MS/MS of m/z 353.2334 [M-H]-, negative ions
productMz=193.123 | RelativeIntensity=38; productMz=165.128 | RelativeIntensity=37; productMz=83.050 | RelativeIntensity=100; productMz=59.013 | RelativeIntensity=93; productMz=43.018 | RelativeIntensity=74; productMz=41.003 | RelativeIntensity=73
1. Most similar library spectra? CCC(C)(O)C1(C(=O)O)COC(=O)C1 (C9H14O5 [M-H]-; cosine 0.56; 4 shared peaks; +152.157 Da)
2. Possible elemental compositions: C20H34O5 (+0.1 ppm), C18H36F2O2S (+0.8 ppm), C14H35N4O4P (+3.1 ppm), C13H32ClFN8 (-4.4 ppm); 14 CHNOPSFCl formulas within 5 ppm
3. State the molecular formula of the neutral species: C20H34O5
4. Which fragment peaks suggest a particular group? 59.013 = acetate or sugar cross-ring ion
5. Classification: Eicosanoids
6. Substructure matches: carboxylic acid, alcohol
7. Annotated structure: C(O)(C=CC1C(O)CC(O)C1CC=CCCCC(=O)O)CCCCC
8. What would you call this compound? (Z)-7-[(1R,3R,5S)-3,5-dihydroxy-2-[(E,3S)-3-hydroxyoct-1-enyl]cyclopentyl]hept-5-enoic acid
9. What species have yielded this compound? Larix sibirica, Homo sapiens, Allium sativum and others
10. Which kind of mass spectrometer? Orbitrap ID-X
11. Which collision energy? 60% (normalized)
